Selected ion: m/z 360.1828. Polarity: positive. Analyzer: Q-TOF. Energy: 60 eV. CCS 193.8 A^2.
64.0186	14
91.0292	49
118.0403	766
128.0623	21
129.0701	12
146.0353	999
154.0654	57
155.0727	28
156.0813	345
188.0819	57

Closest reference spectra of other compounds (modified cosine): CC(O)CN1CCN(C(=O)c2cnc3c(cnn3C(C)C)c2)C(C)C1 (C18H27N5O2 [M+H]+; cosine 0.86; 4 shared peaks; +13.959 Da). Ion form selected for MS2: [M+H]+. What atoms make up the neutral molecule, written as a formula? C21H21N5O. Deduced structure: CC(C)n1ncc2cc(C(=O)NCCc3cccc4cccnc34)cnc21.
